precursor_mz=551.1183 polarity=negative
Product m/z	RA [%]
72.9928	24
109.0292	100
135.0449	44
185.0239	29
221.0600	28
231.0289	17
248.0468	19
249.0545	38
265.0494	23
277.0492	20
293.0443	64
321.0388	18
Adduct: [M-H]-
Neutral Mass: 552.1268
Candidate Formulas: C28H24O12 (-2.2 ppm), C31H25N2O4PS (-3.1 ppm), C22H22F2N6O7S (+3.1 ppm), C18H27F3N2O12S (+3.4 ppm), C40H21ClO (-4.6 ppm); 377 CHNOPSFCl formulas within 5 ppm
Formula: C28H24O12
Instrument: Orbitrap ID-X
Collision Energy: NCE 60%
